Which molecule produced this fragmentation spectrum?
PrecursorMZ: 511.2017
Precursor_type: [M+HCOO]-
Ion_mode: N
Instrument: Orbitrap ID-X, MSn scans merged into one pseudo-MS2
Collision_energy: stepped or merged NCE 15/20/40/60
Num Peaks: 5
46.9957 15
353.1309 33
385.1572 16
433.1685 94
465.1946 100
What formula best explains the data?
C25H30N4O3S
Which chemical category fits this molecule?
Carboxylic acids and derivatives / Amino acids, peptides, and analogues
Structure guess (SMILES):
COC(=O)C(CCSC)NC(=O)c1ccc(CNCc2cnc[nH]2)cc1-c1ccccc1C
